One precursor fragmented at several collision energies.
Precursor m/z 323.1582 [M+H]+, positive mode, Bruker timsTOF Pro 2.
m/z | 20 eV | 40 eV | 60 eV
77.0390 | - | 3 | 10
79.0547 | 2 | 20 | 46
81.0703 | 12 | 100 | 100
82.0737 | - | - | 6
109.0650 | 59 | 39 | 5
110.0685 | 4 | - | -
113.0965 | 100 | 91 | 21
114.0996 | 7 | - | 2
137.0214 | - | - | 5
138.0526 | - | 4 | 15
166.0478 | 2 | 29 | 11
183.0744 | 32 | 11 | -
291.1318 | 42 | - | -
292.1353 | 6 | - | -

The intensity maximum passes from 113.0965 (C7H13O+) at low energy to 81.0703 (C6H9+) at high energy.
1. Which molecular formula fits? C14H21F3N2O3
2. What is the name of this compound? (3S,4S)-1-(1-methoxycyclohexanecarbonyl)-4-(trifluoromethyl)pyrrolidine-3-carboxamide
3. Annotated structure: COC1(C(=O)N2CC(C(N)=O)C(C(F)(F)F)C2)CCCCC1
